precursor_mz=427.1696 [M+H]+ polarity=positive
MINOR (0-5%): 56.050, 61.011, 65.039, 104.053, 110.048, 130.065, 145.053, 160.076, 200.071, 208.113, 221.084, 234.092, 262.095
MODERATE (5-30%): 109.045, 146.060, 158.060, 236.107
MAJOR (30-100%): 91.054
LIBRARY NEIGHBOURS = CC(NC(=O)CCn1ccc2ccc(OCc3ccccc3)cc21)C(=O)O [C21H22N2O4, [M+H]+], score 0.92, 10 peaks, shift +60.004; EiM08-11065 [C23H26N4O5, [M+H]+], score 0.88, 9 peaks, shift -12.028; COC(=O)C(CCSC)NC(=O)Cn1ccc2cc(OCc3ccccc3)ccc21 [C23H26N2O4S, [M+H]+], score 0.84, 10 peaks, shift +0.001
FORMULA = C23H26N2O4S
FRAGMENTS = 236.107 C16H14NO+, 146.060 C9H8NO+, 91.054 C7H7+
DIAGNOSTIC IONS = 91.054 = benzyl/tropylium
RDBE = 12
CLASS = Organic acids and derivatives > Carboxylic acids and derivatives > Amino acids, peptides, and analogues
GROUPS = carboxylic acid; amide; thioether; benzene ring; indole
SMILES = CSCCC(NC(=O)CCn1ccc2ccc(OCc3ccccc3)cc21)C(=O)O
INSTRUMENT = Orbitrap ID-X
COLLISION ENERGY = NCE 60%
